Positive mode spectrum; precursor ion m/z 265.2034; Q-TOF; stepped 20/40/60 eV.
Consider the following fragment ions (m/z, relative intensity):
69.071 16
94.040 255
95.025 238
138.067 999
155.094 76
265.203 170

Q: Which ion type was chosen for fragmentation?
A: [M+H]+
Q: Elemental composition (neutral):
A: C14H24N4O
Q: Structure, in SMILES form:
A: CCCC(NCCNC(=O)c1ccn[nH]1)C1CCC1
